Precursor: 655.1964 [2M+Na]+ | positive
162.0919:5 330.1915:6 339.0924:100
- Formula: C14H15F3N2O3
- Best-matching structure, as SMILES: O=C(c1ccc(OCC(F)(F)F)cn1)N1CC(O)C2(CC2)C1
- Which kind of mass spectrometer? Bruker timsTOF Pro 2
- Energy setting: 20/40/60 eV combined
- CCS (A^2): 253.6
